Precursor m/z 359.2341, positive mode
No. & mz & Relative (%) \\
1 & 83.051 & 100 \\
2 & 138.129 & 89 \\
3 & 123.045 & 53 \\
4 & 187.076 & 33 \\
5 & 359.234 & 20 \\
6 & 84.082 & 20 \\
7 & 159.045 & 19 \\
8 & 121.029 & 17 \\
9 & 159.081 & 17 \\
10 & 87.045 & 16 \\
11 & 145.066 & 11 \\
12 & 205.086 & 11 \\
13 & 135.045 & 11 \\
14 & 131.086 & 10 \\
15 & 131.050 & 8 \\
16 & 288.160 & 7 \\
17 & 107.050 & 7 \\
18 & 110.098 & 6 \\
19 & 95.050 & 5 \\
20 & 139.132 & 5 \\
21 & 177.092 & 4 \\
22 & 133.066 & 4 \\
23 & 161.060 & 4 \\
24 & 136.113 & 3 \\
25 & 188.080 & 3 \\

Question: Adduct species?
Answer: [M+H]+
Question: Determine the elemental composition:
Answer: C21H30N2O3
Question: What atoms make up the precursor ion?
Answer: C21H31N2O3+
Question: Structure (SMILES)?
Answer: O=C(NC1CCN(CC2CC2)CC1)c1ccccc1OCC1CCCO1
Question: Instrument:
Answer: Bruker timsTOF Pro 2
Question: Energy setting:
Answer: 40 eV
Question: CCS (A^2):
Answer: 189.0
